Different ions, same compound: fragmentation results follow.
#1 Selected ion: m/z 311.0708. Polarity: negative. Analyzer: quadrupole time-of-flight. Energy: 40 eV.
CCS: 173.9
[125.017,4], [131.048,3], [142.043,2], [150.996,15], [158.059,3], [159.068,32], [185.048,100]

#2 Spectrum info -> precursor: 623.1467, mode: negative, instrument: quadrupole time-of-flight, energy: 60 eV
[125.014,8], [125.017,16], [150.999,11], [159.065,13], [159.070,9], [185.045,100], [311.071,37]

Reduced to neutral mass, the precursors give 312.0781 from 311.0708 as [M-H]-, 312.0770 from 623.1467 as [2M-H]-.
Q: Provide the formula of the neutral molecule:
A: C16H13ClN4O
Q: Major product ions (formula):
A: from the [M-H]- precursor, 185.048 C9H5N4O-, 159.068 C8H7N4-, 150.996 C8H4ClO-, 125.017 C7H6Cl-
Q: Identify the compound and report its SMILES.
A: O=C(Cc1cccc(Cl)c1)Nc1cccc(-c2nnc[nH]2)c1
Q: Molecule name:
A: 2-(3-chlorophenyl)-N-[3-(4H-1,2,4-triazol-3-yl)phenyl]acetamide
